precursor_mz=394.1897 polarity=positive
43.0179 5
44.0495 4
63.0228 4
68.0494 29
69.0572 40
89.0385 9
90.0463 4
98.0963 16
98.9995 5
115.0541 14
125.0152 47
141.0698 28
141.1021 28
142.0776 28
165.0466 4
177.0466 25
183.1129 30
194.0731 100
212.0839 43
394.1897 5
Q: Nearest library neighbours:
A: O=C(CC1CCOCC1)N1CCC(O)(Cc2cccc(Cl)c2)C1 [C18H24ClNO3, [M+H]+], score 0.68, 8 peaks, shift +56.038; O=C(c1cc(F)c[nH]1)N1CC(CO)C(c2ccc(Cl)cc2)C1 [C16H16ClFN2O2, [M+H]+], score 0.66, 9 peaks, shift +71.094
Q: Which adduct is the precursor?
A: [M+H]+
Q: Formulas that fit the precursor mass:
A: C19H20FN9 (-0.4 ppm), C13H28ClN9OS (-0.5 ppm), C20H28ClN3O3 (+1.3 ppm), C13H30F3N5OS2 (-5.0 ppm); 40 CHNOPSFCl formulas within 5 ppm
Q: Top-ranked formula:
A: C20H28ClN3O3
Q: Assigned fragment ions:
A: 212.0839 C11H15ClNO+; 194.0731 C11H13ClN+; 125.0152 C7H6Cl+
Q: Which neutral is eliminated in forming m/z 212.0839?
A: C9H14N2O2
Q: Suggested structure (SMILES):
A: CC(=O)N1CCC(CNC(=O)N2CCC(O)(Cc3cccc(Cl)c3)C2)CC1
Q: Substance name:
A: N-[(1-acetylpiperidin-4-yl)methyl]-3-[(3-chlorophenyl)methyl]-3-hydroxypyrrolidine-1-carboxamide
Q: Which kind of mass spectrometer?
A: Orbitrap ID-X, MSn scans merged into one pseudo-MS2
Q: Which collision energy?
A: stepped or merged NCE 20/30/40/60
